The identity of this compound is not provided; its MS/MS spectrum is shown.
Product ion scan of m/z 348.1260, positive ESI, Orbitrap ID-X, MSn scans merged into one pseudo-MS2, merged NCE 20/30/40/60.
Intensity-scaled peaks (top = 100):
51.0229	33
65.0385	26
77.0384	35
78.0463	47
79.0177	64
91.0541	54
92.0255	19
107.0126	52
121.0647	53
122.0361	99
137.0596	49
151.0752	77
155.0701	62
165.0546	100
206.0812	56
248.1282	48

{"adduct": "[M+H]+", "formula": "C18H21NO4S", "groups": "amide, methoxy, benzene ring, piperidine, thiophene", "smiles": "COc1cc(OC)cc(C(=O)N2CCC(Oc3ccsc3)CC2)c1"}
